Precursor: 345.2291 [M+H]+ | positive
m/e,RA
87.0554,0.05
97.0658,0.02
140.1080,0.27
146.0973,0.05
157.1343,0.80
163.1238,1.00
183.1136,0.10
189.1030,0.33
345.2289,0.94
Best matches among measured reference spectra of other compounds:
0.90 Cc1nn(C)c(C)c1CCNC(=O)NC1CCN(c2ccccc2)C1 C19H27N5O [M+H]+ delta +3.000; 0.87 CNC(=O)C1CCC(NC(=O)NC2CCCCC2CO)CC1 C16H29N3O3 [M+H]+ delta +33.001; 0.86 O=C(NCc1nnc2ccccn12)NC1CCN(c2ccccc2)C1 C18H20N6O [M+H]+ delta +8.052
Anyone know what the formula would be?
C19H28N4O2
Ring/double-bond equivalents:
8
Annotated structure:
O=C(NCCNC(=O)C1CCCC1)NC1CCN(c2ccccc2)C1
Which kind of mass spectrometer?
Bruker timsTOF Pro 2
CE:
20 eV
Collision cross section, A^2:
191.5
